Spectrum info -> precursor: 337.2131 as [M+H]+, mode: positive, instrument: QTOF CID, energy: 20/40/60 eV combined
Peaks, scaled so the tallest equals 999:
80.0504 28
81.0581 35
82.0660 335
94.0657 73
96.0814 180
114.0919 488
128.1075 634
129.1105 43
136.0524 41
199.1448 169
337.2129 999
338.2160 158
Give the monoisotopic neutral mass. 336.2049. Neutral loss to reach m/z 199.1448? C8H10O2. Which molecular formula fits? C18H28N2O4. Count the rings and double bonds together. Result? 6. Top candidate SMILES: COc1cc(C)ccc1OCC(=O)N(C)CC1CC(OC)CN1C.
